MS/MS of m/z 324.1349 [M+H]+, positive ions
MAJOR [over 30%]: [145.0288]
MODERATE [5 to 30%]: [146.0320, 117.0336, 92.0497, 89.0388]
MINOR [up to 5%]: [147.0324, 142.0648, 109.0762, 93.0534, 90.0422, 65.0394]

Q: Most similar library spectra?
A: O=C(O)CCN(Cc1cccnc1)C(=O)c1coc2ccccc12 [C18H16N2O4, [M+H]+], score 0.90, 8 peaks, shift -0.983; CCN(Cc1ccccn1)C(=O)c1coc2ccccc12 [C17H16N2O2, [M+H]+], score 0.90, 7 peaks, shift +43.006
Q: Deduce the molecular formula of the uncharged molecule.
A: C18H17N3O3
Q: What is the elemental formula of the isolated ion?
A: C18H18N3O3+
Q: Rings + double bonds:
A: 12
Q: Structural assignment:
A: O=C(CCNC(=O)c1coc2ccccc12)NCc1ccccn1
Q: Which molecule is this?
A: 3-[(1-benzofuran-3-yl)formamido]-N-[(pyridin-2-yl)methyl]propanamide
Q: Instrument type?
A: Bruker timsTOF Pro 2
Q: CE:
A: 60 eV
Q: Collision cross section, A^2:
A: 173.2
